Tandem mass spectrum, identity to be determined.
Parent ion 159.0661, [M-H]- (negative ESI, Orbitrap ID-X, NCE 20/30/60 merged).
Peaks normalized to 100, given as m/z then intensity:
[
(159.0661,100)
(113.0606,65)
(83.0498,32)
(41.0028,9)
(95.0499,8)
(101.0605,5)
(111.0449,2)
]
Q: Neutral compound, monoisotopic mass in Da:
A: 160.0736
Q: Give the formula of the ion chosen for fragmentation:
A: C7H11O4-
Q: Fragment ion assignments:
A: 113.0606 C6H9O2-; 101.0605 C5H9O2-; 95.0499 C6H7O-; 83.0498 C5H7O-; 41.0028 C2HO-
Q: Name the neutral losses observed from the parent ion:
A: CH2O2 (formic acid (or H2O + CO)) to 113.0606
Q: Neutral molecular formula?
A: C7H12O4
Q: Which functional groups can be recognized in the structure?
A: carboxylic acid; alcohol
Q: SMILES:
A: CC(O)(C(=O)O)C1CCOC1
Q: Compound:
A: 2-hydroxy-2-(oxolan-3-yl)propanoic acid
